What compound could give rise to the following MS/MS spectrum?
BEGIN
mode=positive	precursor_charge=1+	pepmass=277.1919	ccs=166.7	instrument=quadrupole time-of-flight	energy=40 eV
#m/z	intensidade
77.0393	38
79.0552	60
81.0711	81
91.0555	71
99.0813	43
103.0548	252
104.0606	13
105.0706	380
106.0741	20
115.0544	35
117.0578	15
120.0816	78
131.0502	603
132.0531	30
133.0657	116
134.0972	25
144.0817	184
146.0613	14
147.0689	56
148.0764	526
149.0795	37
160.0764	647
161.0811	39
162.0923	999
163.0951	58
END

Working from [M+H]+: M = 277.1919 - 1.0073 = 276.1846 Da.
Only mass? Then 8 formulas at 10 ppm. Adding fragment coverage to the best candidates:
C16H24N2O2 +3.1 ppm, 92%
C11H25ClN6 +6.2 ppm, 40%
C9H21FN8O +8.6 ppm, 48%
Fragment-based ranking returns C16H24N2O2; error = +3.1 ppm, RDBE = 6.
How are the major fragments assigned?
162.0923 C10H12NO+, loss of C6H13NO
160.0764 C10H10NO+, loss of C6H15NO
148.0764 C9H10NO+, loss of C7H15NO
131.0502 C9H7O+, loss of C7H18N2O
105.0706 C8H9+, loss of C8H16N2O2
Observed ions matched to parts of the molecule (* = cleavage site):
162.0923 *CCc1cccc(C(=O)NC)c1
160.0764 *CCc1cccc(C(=O)NC)c1
148.0764 *Cc1cccc(C(=O)NC)c1
131.0502 *CCc1cccc(C(*)=O)c1
Hit: N-methyl-3-{2-[(3-methyloxan-4-yl)amino]ethyl}benzamide, C16H24N2O2, c1ccc(C(=O)NC)cc1CCNC1CCOCC1C
